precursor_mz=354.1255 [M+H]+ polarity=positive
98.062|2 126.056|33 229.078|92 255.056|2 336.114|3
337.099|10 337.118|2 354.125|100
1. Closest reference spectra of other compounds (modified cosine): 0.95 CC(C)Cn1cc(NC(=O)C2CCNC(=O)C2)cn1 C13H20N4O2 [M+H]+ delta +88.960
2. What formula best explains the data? C19H16FN3O3
3. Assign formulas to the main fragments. 337.099 C19H14FN2O3+, 336.114 C19H15FN3O2+, 229.078 C13H10FN2O+, 126.056 C6H8NO2+
4. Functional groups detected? amide, lactam, benzene ring, aryl fluoride
5. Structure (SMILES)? c1cc(-c2nc3ccc(NC(=O)C4CCNC(=O)C4)cc3o2)ccc1F
6. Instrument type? Bruker timsTOF Pro 2
7. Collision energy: 20 eV
8. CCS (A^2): 216.2
